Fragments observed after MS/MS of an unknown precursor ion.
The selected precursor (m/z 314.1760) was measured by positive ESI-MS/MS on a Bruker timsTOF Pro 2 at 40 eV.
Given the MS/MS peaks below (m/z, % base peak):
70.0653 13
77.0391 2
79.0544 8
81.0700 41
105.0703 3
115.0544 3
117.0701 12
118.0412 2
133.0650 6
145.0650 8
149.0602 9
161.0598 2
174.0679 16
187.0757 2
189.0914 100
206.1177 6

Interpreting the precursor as [M+H]+ gives M = 314.1760 - 1.0073, i.e. 313.1687 Da.
There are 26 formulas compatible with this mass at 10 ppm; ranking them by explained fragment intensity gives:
C19H23NO3 +3.0 ppm, 100%
C13H24N5O2P +6.3 ppm, 99%
C12H20FN7O2 +7.9 ppm, 99%
C14H24ClN5O +5.7 ppm, 84%
C9H21F2N7O3 +4.2 ppm, 75%
Highest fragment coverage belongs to C19H23NO3, which deviates by +3.0 ppm and has RDBE 9.
Sub-formulas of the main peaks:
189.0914 C12H13O2+, loss of C7H11NO
174.0679 C11H10O2+, loss of C8H14NO
117.0701 C9H9+, loss of C10H15NO3
81.0700 C6H9+, loss of C13H15NO3
70.0653 C4H8N+, loss of C15H16O3; pyrrolinium (proline/pyrrolidine immonium)
Putative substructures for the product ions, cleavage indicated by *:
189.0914 *CCCC(*)c1cccc2c1OCCO2
174.0679 *CCC(*)c1cccc2c1OCCO2
81.0700 *C1CC=CCC1
70.0653 *C1CCCN1*
Match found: C19H23NO3 / O=C(C1CC=CCC1)N1CCCC1c1cccc2c1OCCO2
Closely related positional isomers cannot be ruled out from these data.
